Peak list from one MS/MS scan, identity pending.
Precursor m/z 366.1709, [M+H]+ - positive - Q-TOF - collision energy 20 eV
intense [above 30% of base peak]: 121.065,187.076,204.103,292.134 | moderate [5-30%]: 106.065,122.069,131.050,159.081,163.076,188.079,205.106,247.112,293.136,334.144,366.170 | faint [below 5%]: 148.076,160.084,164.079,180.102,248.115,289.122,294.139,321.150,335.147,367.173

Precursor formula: C22H24NO4+. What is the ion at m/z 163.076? C10H11O2+. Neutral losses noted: CH4O (methanol) to 334.144. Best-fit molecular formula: C22H23NO4. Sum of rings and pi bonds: 12. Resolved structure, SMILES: COC(=O)CC(NC(=O)Cc1coc2c(C)c(C)ccc12)c1ccccc1. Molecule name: methyl 3-[2-(6,7-dimethyl-1-benzofuran-3-yl)acetamido]-3-phenylpropanoate.
